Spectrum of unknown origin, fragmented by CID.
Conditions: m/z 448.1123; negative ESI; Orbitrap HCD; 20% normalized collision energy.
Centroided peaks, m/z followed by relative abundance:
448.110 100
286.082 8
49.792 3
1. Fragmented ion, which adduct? [M-H]-
2. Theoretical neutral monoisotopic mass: 449.1199
3. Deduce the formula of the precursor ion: C21H17F3N3O5-
4. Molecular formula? C21H18F3N3O5
5. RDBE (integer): 13
6. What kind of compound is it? Pyridines and derivatives / Pyridinecarboxylic acids and derivatives
7. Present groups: amide; lactam; benzene ring; pyridine; aryl fluoride
8. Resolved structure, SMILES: O=C(NCc1c(F)cc(F)cc1F)c1cn2c(c(O)c1=O)C(=O)N1C3CCC(C3)OC1C2
9. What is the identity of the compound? Bictegravir
